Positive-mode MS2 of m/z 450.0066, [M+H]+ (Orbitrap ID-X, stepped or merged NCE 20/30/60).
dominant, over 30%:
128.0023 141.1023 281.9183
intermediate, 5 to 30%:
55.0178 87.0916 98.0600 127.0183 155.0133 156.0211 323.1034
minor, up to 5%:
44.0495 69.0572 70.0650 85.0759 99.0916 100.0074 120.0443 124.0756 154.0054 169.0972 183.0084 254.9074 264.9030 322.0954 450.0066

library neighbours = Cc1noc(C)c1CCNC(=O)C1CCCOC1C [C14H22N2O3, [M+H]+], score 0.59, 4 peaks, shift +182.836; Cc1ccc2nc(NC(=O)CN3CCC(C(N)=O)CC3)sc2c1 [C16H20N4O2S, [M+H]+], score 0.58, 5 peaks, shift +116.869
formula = C15H17ClIN3O3
fragments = 281.9183 C7H6ClINO+, 141.1023 C7H13N2O+, 128.0023 C6H5ClO+
smiles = C=CC(=O)N1CCN(C(=O)CNc2cc(I)c(Cl)cc2O)CC1
name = K-Ras(G12C) inhibitor 12
